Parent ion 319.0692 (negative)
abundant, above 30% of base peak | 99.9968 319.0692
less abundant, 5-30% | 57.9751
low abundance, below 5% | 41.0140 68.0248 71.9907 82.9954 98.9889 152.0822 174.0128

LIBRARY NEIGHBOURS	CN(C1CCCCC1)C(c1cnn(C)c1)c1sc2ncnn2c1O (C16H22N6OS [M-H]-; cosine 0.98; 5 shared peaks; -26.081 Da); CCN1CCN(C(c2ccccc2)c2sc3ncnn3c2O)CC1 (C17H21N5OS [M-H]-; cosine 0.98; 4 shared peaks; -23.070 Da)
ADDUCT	[M-H]-
FORMULA	C14H16N4OS2
SMILES	Oc1c(C(c2ccsc2)N2CCCCC2)sc2ncnn12
INSTRUMENT	Orbitrap ID-X
COLLISION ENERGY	merged NCE 20/30/60
